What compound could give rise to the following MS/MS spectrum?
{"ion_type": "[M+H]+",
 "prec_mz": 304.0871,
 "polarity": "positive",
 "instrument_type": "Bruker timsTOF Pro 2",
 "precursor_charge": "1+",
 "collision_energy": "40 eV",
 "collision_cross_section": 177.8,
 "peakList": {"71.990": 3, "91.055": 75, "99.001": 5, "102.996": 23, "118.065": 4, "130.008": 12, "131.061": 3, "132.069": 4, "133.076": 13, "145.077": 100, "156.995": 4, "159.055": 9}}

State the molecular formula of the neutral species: C13H13N5O2S. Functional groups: benzene ring. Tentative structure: Cc1cccc(-c2noc(Cn3cnnc3S(C)=O)n2)c1.
